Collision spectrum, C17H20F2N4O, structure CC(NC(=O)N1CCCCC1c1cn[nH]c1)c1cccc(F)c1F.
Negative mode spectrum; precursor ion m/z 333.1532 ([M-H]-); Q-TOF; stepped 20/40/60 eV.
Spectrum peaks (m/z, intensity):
<333.153, 999> [C17H19F2N4O-] / <176.083, 806> [C9H10N3O-] / <150.104, 465> [C8H12N3-] / <113.021, 258> [C6H3F2-] / <313.147, 171> [C17H18FN4O-] / <106.053, 154> [C6H6N2-] / <265.116, 141> [C14H15F2N2O-] / <93.015, 128> [C6H2F-] / <175.099, 86> [C9H11N4-] / <293.141, 82> [C17H17N4O-] / <162.036, 78> [C9H5FNO-] / <133.077, 50> [C8H9N2-]
